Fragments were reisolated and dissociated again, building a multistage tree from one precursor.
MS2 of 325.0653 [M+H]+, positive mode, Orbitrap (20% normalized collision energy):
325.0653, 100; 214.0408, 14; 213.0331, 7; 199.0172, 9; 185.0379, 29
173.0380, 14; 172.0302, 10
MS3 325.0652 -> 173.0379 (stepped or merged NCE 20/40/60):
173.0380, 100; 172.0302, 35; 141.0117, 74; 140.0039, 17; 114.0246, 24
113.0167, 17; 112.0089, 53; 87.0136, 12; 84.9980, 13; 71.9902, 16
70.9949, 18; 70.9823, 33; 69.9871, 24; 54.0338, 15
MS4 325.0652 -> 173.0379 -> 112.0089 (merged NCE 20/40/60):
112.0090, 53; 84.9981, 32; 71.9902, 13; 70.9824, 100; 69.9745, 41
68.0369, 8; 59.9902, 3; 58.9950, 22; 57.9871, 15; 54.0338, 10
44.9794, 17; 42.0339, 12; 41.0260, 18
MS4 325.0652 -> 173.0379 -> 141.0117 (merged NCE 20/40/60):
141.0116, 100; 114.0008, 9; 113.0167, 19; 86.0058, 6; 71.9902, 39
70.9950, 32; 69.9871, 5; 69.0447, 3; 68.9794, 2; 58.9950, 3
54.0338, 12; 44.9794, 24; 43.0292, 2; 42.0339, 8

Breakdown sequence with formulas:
C14H14FN2O4S+ -(C8H5FO2)-> C6H9N2O2S+ -(C2H5O2)-> C4H4N2S+
C14H14FN2O4S+ -(C8H5FO2)-> C6H9N2O2S+ -(CH4O)-> C5H5N2OS+
Identify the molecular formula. C14H13FN2O4S. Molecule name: methyl 2-{[(2-fluorophenoxy)acetyl]amino}-4-methyl-1,3-thiazole-5-carboxylate. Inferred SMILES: c1ccc(F)c(OCC(=O)Nc2nc(C)c(C(=O)OC)s2)c1.
